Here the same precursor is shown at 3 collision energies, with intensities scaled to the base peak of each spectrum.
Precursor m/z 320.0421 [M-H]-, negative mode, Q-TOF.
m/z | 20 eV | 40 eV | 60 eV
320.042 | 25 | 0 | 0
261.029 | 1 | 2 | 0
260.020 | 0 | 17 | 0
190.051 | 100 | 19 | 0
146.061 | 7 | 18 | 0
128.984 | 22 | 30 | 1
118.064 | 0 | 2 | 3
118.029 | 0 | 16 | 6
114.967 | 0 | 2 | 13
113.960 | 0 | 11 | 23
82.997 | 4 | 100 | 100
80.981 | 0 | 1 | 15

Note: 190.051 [C10H8NO3-] is the top peak at low CE, replaced by 82.997 [C4H3S-] once the energy is high.
Q: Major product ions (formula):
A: 260.020 C13H10NOS2-; 190.051 C10H8NO3-; 146.061 C9H8NO-; 128.984 C5H5S2-; 118.029 C7H4NO-; 114.967 C4H3S2-; 113.960 C4H2S2-; 82.997 C4H3S-
Q: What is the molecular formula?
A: C15H15NO3S2
Q: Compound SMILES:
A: CSc1ccsc1C(=O)Nc1ccc(CCC(=O)O)cc1
Q: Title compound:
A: 3-{4-[3-(methylsulfanyl)thiophene-2-amido]phenyl}propanoic acid
